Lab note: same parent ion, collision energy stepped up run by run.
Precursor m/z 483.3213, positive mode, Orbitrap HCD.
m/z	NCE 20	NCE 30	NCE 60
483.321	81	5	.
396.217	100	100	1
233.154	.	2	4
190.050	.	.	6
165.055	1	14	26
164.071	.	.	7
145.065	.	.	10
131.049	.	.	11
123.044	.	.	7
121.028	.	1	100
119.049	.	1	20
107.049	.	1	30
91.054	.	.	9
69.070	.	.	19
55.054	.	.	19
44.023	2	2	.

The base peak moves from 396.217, C24H30NO4+, at the lowest energy to 121.028, C7H5O2+, at the highest.
ADDUCT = [M]+
FRAGMENTS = 396.217 C24H30NO4+, 131.049 C9H7O+, 121.028 C7H5O2+, 119.049 C8H7O+, 107.049 C7H7O+, 69.070 C5H9+, 55.054 C4H7+
FORMULA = C29H43N2O4+
CLASS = Benzene and substituted derivatives / Anilides
NAME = Otilonium
SMILES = CCCCCCCCOc1ccccc1C(=O)Nc1ccc(C(=O)OCC[N+](C)(CC)CC)cc1
